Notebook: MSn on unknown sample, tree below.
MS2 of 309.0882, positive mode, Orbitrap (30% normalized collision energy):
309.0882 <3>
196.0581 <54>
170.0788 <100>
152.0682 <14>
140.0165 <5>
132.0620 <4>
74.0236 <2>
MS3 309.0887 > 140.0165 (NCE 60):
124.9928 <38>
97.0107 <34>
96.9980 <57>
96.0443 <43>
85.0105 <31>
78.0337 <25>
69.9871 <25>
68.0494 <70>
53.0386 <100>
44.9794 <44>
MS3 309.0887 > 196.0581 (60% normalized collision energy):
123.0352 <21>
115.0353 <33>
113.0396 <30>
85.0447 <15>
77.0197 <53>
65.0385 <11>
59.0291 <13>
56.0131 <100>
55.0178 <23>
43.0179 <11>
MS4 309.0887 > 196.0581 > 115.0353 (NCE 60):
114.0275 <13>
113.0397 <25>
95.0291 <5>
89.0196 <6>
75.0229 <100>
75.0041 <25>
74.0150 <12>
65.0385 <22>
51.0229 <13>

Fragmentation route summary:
C12H16F3N2O2S+ -(C6H10F3NO)-> C6H6NOS+
C12H16F3N2O2S+ -(C5H7NS)-> C7H9F3NO2+ -(CH4FNO2)-> C6H5F2+
Precursor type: [M+H]+. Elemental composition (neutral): C12H15F3N2O2S. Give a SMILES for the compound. Cc1cscc1NC(=O)N1CCC(O)(C(F)(F)F)CC1.
